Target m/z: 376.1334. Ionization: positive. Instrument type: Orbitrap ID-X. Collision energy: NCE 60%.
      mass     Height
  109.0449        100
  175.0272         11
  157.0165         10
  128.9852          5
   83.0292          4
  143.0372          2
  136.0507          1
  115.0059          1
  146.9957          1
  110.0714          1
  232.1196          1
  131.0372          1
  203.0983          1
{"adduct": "[M+H]+", "candidate_formulas": "C18H19ClFN5O (-0.2 ppm), C13H19ClF5N5 (+3.2 ppm), C15H25ClF3NO2S (+3.9 ppm); 51 CHNOPSFCl formulas within 5 ppm", "formula": "C18H19ClFN5O", "diagnostic_ions": "109.0449 = fluorobenzyl", "smiles": "CCn1cc(Cl)c(C(=O)Nc2c(C)nn(Cc3cccc(F)c3)c2C)n1"}
